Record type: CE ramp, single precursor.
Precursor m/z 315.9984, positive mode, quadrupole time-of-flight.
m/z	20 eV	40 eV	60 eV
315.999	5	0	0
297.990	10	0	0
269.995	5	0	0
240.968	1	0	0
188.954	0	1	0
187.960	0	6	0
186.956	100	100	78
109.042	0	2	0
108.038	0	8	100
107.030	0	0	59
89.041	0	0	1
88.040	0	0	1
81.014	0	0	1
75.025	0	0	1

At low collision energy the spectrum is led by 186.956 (C7H5BrF+); at high energy, 108.038 (C7H5F+) takes over.
{"adduct": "[M+H]+", "fragments": "297.990 C12H10BrFNO2+, 186.956 C7H5BrF+, 108.038 C7H5F+, 107.030 C7H4F+", "formula": "C12H11BrFNO3", "smiles": "O=C(O)C1CC1C(=O)NCc1ccc(Br)c(F)c1"}
